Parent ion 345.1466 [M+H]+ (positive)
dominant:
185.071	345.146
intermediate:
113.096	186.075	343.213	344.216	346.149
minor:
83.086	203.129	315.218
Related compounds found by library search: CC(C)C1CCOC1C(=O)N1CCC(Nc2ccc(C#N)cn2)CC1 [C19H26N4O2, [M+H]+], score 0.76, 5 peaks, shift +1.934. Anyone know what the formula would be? C19H16N6O. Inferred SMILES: Cc1nn(-c2ccccc2)cc1C(=O)Nc1nncn1-c1ccccc1. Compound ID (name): 3-methyl-1-phenyl-N-(4-phenyl-4H-1,2,4-triazol-3-yl)-1H-pyrazole-4-carboxamide. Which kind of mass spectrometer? Bruker timsTOF Pro 2. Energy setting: 20 eV. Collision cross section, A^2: 184.0.
